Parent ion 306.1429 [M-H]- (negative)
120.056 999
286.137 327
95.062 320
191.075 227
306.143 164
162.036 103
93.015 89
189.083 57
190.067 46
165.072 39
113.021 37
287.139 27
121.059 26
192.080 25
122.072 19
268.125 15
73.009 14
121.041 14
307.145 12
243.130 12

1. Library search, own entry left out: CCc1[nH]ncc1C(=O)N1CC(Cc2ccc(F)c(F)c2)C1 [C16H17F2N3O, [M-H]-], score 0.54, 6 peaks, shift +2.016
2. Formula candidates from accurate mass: C16H19F2N3O (+1.8 ppm), C16H22FN3S (-5.4 ppm), C13H23F2N3OS (-9.2 ppm); 21 CHNOPSFCl formulas within 10 ppm
3. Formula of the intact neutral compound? C16H19F2N3O
4. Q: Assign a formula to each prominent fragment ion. 286.137 C16H17FN3O-, 191.075 C11H10FNO-, 162.036 C9H5FNO-, 120.056 C6H6N3-, 93.015 C6H2F-
5. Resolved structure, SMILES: [nH]1nc(CC(=O)NC(CCC)c2ccc(F)cc2F)cc1C
6. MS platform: Bruker timsTOF Pro 2
7. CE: 20/40/60 eV combined
8. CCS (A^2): 173.6
